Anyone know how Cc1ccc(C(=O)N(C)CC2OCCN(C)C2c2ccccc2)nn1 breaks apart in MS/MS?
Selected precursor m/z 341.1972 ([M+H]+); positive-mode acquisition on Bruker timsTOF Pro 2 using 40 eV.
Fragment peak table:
91.055 : 4 | 93.045 : 10 | 99.068 : 7 | 117.070 : 4 | 121.040 : 82 | 139.051 : 4 | 144.081 : 3 | 164.082 : 100 | 190.123 : 8 | 238.135 : 4
